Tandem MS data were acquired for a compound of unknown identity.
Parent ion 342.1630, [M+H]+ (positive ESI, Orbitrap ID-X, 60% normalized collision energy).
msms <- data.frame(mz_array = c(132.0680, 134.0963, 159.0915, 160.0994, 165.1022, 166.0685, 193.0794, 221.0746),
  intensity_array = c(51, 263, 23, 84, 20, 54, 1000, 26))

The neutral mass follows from [M+H]+ as 342.1630 - 1.0073 = 341.1557 Da.
Of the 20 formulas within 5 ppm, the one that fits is C19H23N3OS (-1.3 ppm, RDBE 10).
Assign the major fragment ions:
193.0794 C10H13N2S+, loss of C9H11NO
166.0685 C9H12NS+, loss of C10H12N2O
134.0963 C9H12N+, loss of C10H12N2OS
132.0680 C8H8N2+, loss of C11H16NOS
Parts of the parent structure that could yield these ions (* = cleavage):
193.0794 *CSc1nc(C)c2c(n1)CCCC2
132.0680 *c1nc(*)c2c(n1)CCCC2
Correct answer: Cc1ccc(C)c(NC(=O)CSc2nc(C)c3c(n2)CCCC3)c1 with formula C19H23N3OS
